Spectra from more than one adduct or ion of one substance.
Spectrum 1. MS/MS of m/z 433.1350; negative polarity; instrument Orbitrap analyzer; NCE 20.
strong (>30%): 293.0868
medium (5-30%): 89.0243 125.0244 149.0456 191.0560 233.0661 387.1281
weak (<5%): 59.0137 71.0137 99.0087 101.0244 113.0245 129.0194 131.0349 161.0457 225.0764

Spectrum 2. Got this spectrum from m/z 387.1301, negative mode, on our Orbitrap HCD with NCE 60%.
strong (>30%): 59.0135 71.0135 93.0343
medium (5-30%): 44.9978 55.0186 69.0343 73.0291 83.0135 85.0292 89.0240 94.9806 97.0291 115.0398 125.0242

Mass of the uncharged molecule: 388.1368 from 433.1350 as [M+HCOO]-, 388.1374 from 387.1301 as [M-H]-.
Predicted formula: C17H24O10
What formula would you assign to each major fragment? from the [M+HCOO]- precursor, 387.1281 C17H23O10-; 293.0868 C11H17O9-; 233.0661 C9H13O7-; 125.0244 C6H5O3-; 89.0243 C3H5O3-
Top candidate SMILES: OCC1(O)COC(OCC2OC(Oc3ccccc3)C(O)C(O)C2O)C1O
